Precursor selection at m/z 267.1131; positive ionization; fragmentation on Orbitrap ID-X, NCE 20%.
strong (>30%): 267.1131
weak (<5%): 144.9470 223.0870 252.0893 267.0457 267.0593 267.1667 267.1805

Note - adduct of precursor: [M+H]+
How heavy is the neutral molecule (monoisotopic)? 266.1055
Formula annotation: C16H14N2O2
What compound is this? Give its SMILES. COc1cc2ncc(-c3ccccc3)nc2cc1OC
